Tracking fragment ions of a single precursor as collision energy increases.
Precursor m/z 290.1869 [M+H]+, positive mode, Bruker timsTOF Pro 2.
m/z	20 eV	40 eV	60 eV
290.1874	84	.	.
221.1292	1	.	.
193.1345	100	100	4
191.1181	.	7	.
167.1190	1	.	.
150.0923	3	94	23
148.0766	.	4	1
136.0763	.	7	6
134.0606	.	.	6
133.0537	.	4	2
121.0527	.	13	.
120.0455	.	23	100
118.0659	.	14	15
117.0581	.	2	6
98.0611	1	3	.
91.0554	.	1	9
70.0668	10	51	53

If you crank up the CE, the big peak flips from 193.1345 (C11H17N2O+) to 120.0455 (C7H6NO+).
Q: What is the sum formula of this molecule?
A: C16H23N3O2
Q: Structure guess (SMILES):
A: COc1ccccc1N1CCN(C(=O)C2CCCN2)CC1
